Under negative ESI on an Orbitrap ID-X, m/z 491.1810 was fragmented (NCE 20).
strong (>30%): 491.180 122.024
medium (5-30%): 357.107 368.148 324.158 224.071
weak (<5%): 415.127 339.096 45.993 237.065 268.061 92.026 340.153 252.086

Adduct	[M-H]-
Formula	C27H28N2O7
Smiles	COCCOC(=O)C1=C(C)NC(C)=C(C(=O)OCC=Cc2ccccc2)C1c1cccc([N+](=O)[O-])c1
Name	cilnidipine
